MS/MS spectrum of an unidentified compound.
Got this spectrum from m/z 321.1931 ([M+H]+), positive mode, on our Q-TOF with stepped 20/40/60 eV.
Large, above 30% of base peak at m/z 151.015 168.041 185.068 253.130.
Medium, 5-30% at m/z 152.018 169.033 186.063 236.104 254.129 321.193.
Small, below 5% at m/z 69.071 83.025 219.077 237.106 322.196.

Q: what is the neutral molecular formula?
C16H24N4O3
Putative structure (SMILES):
Cn1nc(C(=O)NC2(C)CCC2)c(O)c1C(=O)NC1(C)CCC1
Known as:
4-hydroxy-1-methyl-N3,N5-bis(1-methylcyclobutyl)-1H-pyrazole-3,5-dicarboxamide
